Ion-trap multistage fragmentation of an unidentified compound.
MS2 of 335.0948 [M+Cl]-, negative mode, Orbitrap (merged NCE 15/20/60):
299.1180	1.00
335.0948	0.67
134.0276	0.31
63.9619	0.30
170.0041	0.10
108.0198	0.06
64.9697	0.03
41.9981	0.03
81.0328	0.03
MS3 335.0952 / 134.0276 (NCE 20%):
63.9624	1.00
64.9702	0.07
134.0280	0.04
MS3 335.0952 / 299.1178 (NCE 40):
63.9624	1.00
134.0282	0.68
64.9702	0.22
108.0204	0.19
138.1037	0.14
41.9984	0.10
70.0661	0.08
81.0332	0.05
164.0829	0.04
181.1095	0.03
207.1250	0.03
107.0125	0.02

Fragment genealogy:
C12H20ClN4O3S-, minus C8H12ClN3O gives C4H8NO2S-
C12H20ClN4O3S-, minus ClH gives C12H19N4O3S-
Q: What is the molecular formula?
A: C12H20N4O3S
Q: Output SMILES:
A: CC(C)(C)n1cc(NC(=O)N2CCS(=O)(=O)CC2)cn1
